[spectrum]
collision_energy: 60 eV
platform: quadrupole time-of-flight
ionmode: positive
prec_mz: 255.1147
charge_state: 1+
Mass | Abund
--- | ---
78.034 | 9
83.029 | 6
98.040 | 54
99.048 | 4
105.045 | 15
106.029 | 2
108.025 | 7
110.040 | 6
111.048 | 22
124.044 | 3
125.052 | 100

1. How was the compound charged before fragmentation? [M+H]+
2. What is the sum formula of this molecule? C12H15FN2O3
3. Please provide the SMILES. COC(=O)Nc1ccc(NC(=O)C(C)C)cc1F
